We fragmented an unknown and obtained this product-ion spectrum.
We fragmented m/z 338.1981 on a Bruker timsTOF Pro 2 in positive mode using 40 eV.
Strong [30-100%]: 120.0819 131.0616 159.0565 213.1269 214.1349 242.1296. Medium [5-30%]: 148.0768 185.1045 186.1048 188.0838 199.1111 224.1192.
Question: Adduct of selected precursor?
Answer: [M+H]+
Question: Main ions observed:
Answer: 242.1296 C14H16N3O+; 214.1349 C13H16N3+; 159.0565 C9H7N2O+
Question: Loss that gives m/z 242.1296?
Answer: C5H8N2
Question: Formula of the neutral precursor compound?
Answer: C19H23N5O
Question: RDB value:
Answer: 11
Question: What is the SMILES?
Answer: Cc1cc(C)n(CC2CCCN2Cc2cc(=O)n3ccccc3n2)n1
